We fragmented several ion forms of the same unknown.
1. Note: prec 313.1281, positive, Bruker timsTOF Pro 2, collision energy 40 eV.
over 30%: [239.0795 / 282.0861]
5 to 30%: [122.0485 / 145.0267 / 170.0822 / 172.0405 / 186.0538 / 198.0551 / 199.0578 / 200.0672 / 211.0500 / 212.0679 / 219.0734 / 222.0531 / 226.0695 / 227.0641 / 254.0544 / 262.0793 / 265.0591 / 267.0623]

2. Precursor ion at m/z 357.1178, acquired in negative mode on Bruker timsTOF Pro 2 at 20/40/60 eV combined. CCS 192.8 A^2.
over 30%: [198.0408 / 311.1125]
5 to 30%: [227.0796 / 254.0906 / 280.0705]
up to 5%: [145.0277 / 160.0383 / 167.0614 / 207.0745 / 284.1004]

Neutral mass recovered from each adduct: 312.1208 from 313.1281 as [M+H]+, 312.1196 from 357.1178 as [M+HCOO]-.
Formula: C14H15F3N4O
Fragments: from the [M+H]+ precursor, 282.0861 C13H11F3N3O+, 267.0623 C12H8F3N3O+, 254.0544 C11H7F3N3O+, 239.0795 C12H10F3N2+, 219.0734 C12H9F2N2+
Smiles: CCc1c(NC(=O)NC)cnn1-c1cccc(C(F)(F)F)c1
Name: 1-{5-ethyl-1-[3-(trifluoromethyl)phenyl]-1H-pyrazol-4-yl}-3-methylurea
